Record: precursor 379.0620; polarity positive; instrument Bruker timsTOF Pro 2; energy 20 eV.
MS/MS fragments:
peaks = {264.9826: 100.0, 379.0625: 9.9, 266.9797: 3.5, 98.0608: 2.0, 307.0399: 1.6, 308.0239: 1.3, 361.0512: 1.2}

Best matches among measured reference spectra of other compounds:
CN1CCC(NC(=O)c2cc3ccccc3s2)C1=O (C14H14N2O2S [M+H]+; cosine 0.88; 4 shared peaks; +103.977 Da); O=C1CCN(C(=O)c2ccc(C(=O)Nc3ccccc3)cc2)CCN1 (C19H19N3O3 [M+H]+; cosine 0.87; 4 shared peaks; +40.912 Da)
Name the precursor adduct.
[M+H]+
Based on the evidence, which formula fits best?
C18H16Cl2N2O3
Determine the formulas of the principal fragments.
264.9826 C13H7Cl2O2+
Structure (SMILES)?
O=C1CCN(C(=O)c2c(Cl)cccc2Oc2ccccc2Cl)CCN1
